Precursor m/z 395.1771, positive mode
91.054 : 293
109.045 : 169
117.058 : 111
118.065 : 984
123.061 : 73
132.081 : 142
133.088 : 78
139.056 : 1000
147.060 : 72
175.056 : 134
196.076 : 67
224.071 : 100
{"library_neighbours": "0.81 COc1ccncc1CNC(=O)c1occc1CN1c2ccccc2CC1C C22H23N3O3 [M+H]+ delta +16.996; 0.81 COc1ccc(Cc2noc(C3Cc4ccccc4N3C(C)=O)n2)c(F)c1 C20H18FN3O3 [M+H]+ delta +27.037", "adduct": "[M+H]+", "neutral_mass": "394.1693", "formula": "C23H23FN2O3", "fragments": "224.071 C14H10NO2+; 139.056 C8H8FO+; 132.081 C9H10N+; 123.061 C8H8F+; 118.065 C8H8N+; 117.058 C8H7N+; 109.045 C7H6F+; 91.054 C7H7+", "smiles": "CC1Cc2ccccc2N1Cc1ccoc1C(=O)NCc1ccc(F)c(CO)c1", "instrument": "Bruker timsTOF Pro 2", "collision_energy": "60 eV", "ccs": "193.9"}
